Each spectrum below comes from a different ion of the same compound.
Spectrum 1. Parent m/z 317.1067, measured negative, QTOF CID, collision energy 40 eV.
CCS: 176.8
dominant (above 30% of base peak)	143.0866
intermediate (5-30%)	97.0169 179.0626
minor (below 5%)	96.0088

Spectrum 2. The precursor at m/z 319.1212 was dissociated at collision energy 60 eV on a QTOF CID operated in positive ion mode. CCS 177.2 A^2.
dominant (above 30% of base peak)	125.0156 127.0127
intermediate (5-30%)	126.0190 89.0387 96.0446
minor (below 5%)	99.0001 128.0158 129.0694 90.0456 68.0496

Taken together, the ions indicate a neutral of 318.1140 from 317.1067 as [M-H]-, 318.1139 from 319.1212 as [M+H]+.
{"formula": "C17H19ClN2O2", "fragments": "from the [M-H]- precursor, 179.0626 C11H12Cl-, 143.0866 C11H11-", "smiles": "C1(C(=O)NCc2cc(C)no2)(c2ccc(Cl)cc2)CCCC1"}
